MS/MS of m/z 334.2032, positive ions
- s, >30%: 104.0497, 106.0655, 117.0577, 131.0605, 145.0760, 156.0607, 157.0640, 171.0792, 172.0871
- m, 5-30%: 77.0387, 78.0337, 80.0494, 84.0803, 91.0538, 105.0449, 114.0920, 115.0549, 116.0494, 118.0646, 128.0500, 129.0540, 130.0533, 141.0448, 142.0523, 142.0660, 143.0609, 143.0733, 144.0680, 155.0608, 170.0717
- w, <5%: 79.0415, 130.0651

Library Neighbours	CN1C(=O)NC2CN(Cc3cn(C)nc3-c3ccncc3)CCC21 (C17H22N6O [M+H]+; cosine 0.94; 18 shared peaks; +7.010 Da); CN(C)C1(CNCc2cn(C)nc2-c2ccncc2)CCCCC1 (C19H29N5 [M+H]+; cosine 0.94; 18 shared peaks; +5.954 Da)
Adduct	[M+H]+
Formula	C20H23N5
Fragments	172.0871 C10H10N3+; 171.0792 C10H9N3+; 170.0717 C10H8N3+; 157.0640 C9H7N3+; 155.0608 C10H7N2+; 145.0760 C9H9N2+; 118.0646 C8H8N+; 117.0577 C8H7N+
Rdbe	12
Groups	primary amine; tertiary amine; benzene ring; pyridine; pyrrolidine; pyrazole
Smiles	Cn1cc(CN2CC(N)C(c3ccccc3)C2)c(-c2ccncc2)n1
Instrument	Bruker timsTOF Pro 2
Collision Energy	60 eV
Ccs	183.0
